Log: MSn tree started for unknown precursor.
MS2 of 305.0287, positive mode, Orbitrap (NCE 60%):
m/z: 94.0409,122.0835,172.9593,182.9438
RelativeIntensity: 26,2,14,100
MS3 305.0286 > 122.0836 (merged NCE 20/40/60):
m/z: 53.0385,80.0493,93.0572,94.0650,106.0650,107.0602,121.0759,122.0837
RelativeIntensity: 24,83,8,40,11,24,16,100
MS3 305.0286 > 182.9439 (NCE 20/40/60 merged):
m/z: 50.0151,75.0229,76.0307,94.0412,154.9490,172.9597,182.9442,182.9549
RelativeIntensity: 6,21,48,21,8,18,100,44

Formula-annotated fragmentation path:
C14H14BrN2O+ -(C7H4BrO)-> C7H10N2+
C14H14BrN2O+ -(C7H10N2)-> C7H4BrO+
Q: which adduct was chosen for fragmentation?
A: [M+H-H2O]+
Q: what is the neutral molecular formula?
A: C14H15BrN2O2
Q: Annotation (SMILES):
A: Cn1cccc1C(O)CNC(=O)c1ccccc1Br
